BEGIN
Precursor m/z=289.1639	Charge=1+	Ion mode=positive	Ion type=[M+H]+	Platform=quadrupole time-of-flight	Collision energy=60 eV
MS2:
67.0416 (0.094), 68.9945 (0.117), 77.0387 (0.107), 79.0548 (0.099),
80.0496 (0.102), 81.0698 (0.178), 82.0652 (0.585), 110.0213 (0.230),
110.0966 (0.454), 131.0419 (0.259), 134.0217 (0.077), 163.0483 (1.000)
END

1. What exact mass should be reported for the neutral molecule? 288.1562
2. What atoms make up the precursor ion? C13H20F3N4+
3. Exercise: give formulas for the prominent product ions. 163.0483 C6H6F3N2+, 131.0419 C5H5F2N2+, 110.0966 C7H12N+, 82.0652 C5H8N+, 81.0698 C6H9+, 80.0496 C5H6N+, 77.0387 C6H5+, 68.9945 CF3+
4. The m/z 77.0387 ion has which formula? C6H5+
5. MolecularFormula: C13H19F3N4
6. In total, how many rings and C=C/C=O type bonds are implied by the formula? 5
7. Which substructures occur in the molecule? secondary amine; pyrrolidine; pyrazole; trifluoromethyl
8. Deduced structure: Cn1nc(C(F)(F)F)cc1CNC12CCCC1NCC2
